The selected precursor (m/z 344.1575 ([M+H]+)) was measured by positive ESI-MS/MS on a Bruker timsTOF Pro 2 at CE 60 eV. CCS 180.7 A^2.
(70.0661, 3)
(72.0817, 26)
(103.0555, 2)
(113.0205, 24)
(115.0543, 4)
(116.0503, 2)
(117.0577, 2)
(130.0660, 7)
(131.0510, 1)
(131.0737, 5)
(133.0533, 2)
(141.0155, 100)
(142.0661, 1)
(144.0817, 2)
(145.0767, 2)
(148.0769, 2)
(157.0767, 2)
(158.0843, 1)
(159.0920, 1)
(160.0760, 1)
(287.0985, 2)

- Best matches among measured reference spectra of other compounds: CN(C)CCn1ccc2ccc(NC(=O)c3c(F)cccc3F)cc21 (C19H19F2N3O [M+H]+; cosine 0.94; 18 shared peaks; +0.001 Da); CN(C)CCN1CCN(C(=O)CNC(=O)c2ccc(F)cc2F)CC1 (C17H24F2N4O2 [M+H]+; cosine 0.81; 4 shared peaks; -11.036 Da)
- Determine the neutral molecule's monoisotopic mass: 343.1496
- Chemical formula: C19H19F2N3O
- Write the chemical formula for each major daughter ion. 141.0155 C7H3F2O+, 113.0205 C6H3F2+, 72.0817 C4H10N+
- Annotation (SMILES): CN(C)CCn1ccc2cc(NC(=O)c3c(F)cccc3F)ccc21
